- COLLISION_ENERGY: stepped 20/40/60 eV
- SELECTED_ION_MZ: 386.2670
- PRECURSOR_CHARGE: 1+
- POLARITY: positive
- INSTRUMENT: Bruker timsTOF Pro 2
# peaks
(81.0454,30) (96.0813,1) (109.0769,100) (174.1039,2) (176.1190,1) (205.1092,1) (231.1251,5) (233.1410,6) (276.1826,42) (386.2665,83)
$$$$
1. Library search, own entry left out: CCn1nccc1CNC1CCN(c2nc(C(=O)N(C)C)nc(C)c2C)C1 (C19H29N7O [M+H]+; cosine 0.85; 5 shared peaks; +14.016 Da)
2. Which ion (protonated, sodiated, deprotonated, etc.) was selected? [M+H]+
3. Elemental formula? C20H31N7O
4. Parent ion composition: C20H32N7O+
5. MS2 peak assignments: 276.1826 C14H22N5O+, 233.1410 C12H17N4O+, 231.1251 C12H15N4O+, 109.0769 C6H9N2+, 81.0454 C4H5N2+
6. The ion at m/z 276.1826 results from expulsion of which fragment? C6H10N2
7. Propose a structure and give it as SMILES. CCn1cc(CN(C)C(=O)c2nc(C)c(C)c(N3CCC(N(C)C)C3)n2)cn1
